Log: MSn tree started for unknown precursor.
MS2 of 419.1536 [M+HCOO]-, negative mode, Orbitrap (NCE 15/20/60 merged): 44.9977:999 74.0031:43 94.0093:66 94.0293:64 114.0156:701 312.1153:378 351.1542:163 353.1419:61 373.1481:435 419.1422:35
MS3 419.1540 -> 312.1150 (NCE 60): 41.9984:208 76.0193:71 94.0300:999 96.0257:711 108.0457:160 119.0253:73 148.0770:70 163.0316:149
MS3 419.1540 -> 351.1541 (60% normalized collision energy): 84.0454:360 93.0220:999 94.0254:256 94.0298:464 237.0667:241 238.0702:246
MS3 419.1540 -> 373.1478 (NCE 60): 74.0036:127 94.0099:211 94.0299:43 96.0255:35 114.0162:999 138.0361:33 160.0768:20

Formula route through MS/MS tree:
C20H21F2N4O4- -(CH2O2)-> C19H19F2N4O2-
Elemental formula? C19H20F2N4O2. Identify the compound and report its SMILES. CC(NC(=O)N1CC2CC(C1)c1cccc(=O)n1C2)c1c(F)cncc1F.
